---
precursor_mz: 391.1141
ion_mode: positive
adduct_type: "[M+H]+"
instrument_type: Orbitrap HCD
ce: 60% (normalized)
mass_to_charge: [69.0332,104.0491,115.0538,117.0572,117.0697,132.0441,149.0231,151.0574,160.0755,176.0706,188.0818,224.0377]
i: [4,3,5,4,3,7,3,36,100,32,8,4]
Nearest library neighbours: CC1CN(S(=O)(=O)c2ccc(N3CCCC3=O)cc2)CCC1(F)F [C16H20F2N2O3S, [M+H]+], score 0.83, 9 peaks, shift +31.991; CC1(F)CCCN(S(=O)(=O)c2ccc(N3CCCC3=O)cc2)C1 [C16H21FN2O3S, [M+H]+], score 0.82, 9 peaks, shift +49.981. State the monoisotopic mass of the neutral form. 390.1072. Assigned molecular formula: C19H22N2O3S2. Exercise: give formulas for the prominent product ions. 160.0755 C10H10NO+, 151.0574 C9H11S+, 132.0441 C8H6NO+. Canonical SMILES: O=C1CCCN1c1ccc(S(=O)(=O)NCc2csc3c2CCCC3)cc1.
